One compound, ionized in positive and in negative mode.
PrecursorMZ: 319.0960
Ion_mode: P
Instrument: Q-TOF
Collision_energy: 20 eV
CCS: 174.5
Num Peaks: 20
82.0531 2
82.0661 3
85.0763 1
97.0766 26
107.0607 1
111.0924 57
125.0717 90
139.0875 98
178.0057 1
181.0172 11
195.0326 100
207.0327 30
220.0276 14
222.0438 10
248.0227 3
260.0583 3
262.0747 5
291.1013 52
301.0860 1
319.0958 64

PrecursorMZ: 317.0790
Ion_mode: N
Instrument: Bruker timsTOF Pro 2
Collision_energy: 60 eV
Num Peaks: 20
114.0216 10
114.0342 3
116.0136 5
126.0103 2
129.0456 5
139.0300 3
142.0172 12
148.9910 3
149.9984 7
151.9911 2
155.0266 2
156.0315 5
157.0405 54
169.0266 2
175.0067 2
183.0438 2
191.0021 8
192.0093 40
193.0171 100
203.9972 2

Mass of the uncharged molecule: 318.0887 from 319.0960 as [M+H]+; 318.0863 from 317.0790 as [M-H]-.
FORMULA: C15H15ClN4O2
FRAGMENTS: from the [M-H]- precursor, 193.0171 C9H6ClN2O-; 191.0021 C9H4ClN2O-; 157.0405 C9H5N2O-; 149.9984 C7H3ClN2-; 114.0216 C7H2N2-
SMILES: O=C1CN(Cc2nc3ccc(Cl)cc3c(=O)[nH]2)CC2(CC2)N1
